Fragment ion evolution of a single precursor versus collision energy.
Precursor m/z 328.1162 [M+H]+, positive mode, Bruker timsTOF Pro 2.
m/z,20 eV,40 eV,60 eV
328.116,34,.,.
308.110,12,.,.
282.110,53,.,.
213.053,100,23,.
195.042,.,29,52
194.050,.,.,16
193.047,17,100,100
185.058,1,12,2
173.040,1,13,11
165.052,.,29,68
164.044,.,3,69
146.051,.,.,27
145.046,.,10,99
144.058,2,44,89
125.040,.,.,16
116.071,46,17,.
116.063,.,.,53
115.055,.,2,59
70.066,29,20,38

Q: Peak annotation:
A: 308.110 C16H16F2NO3+, 282.110 C15H15F3NO+, 213.053 C11H8F3O+, 195.042 C11H6F3+, 185.058 C10H8F3+, 116.071 C5H10NO2+, 70.066 C4H8N+
Q: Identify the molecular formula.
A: C16H16F3NO3
Q: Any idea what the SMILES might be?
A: O=C(O)C1CCCN1C(=O)C1CC1c1ccccc1C(F)(F)F
